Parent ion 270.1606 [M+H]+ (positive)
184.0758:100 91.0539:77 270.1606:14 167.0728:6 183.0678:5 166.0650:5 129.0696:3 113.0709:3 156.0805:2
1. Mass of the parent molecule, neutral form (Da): 269.1528
2. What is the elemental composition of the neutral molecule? C16H19N3O
3. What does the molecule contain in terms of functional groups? amide, secondary amine, benzene ring, piperazine
4. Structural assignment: C1CNCCN1C(=O)c1cccn1Cc1ccccc1
5. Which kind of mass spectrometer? Orbitrap ID-X
6. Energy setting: merged NCE 15/20/60
